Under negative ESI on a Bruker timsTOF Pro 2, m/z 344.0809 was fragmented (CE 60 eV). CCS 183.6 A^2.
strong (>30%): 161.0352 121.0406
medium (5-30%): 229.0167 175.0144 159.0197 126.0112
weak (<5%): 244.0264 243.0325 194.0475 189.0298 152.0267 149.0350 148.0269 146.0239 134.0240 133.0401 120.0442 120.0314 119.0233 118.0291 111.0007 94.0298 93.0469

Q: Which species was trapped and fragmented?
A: [M-H]-
Q: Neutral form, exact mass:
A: 345.0880
Q: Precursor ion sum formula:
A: C17H15ClN3O3-
Q: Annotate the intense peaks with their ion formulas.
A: 161.0352 C8H5N2O2-; 159.0197 C8H3N2O2-; 121.0406 C6H5N2O-
Q: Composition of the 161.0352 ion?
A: C8H5N2O2-
Q: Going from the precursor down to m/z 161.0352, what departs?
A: C9H10ClNO
Q: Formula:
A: C17H16ClN3O3
Q: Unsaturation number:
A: 11
Q: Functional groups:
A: amide; lactam; aniline nitrogen; benzene ring; aryl chloride
Q: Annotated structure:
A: CCNc1ccc(Cl)cc1C(=O)Nc1ccc2c(c1)OCC(=O)N2
